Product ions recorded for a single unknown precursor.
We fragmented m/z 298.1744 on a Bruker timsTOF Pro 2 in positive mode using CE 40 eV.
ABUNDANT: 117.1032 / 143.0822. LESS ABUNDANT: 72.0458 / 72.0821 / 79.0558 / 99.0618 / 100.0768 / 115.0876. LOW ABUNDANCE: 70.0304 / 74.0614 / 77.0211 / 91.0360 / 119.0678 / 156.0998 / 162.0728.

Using [M+H]+, the arithmetic 298.1744 - 1.0073 gives 297.1671 Da for M.
Formula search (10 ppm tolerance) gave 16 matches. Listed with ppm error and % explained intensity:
C8H24N7O3P -2.4 ppm, 91%
C12H22F3N3O2 +2.4 ppm, 100%
C10H19N9O2 +3.2 ppm, 93%
C14H23N3O4 -5.8 ppm, 91%
C12H22F3N3O2 explains m/z 99.0618 as C6H8F+, a fragment for which C10H19N9O2 has no subformula.
Selected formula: C12H22F3N3O2 (error +2.4 ppm, RDBE 2).
Fragment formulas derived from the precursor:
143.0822 C6H11N2O2+, loss of C6H12F3N
117.1032 C5H13N2O+, loss of C7H10F3NO
115.0876 C5H11N2O+, loss of C7H12F3NO
100.0768 C5H10NO+, loss of C7H13F3N2O
99.0618 C6H8F+, loss of C6H15F2N3O2
72.0821 C4H10N+, loss of C8H13F3N2O2
72.0458 C3H6NO+, loss of C9H17F3N2O
70.0304 C3H4NO+, loss of C9H19F3N2O
Pieces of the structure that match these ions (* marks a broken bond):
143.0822 *C(=O)NC(C)C(=O)N(C)C
117.1032 *NC(C)C(=O)N(C)C
115.0876 *NC(C)C(=O)N(C)C
100.0768 *C(C)C(=O)N(C)C
Identified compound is (2S)-N,N-dimethyl-2-{[(1,1,1-trifluoro-3-methylpentan-2-yl)carbamoyl]amino}propanamide; C12H22F3N3O2; N(C(=O)NC(C(C)CC)C(F)(F)F)C(C)C(=O)N(C)C
